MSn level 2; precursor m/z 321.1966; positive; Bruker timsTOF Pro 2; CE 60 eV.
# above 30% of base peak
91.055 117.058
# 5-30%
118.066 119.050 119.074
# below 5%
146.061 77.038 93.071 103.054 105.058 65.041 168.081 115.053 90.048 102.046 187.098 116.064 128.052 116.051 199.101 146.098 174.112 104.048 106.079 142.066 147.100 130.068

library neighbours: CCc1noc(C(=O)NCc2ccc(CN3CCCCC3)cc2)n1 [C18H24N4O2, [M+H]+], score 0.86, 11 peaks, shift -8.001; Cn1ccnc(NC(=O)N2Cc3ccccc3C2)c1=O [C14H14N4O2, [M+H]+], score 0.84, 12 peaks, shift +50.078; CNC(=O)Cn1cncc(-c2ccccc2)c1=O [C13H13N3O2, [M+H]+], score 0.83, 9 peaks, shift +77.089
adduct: [M+H]+
neutral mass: 320.1889
formula: C21H24N2O
diagnostic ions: 91.055 = benzyl/tropylium; 77.038 = phenyl
name: 5-(4-benzylpiperidine-1-carbonyl)-2,3-dihydro-1H-isoindole
smiles: O=C(c1ccc2c(c1)CNC2)N1CCC(Cc2ccccc2)CC1
